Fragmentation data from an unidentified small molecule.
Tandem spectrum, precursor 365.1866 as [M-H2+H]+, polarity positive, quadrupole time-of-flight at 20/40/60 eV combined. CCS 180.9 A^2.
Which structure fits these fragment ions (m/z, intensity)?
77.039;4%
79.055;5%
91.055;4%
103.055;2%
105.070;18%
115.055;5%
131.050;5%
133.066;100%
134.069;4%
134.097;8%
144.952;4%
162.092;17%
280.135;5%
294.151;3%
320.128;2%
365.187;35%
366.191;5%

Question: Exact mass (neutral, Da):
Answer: 366.1943
Question: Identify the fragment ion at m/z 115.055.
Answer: C9H7+
Question: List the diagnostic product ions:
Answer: 91.055 = benzyl/tropylium; 77.039 = phenyl
Question: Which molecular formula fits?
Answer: C22H26N2O3
Question: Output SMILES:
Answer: c1ccc2c(c1)CCOC2C(=O)N(CC)Cc1ccc(C(=O)N(C)C)cc1
Question: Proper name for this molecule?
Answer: N-{[4-(dimethylcarbamoyl)phenyl]methyl}-N-ethyl-3,4-dihydro-1H-2-benzopyran-1-carboxamide
